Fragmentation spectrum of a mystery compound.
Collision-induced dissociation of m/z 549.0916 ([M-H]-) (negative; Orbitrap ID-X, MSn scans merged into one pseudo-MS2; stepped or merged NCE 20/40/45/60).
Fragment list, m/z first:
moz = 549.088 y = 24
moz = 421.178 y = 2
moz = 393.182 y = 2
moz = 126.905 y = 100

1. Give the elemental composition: C25H23IN6O
2. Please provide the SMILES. CN1CCN(c2ccc3nc(-c4ccc5nc(-c6ccc(O)c(I)c6)[nH]c5c4)[nH]c3c2)CC1
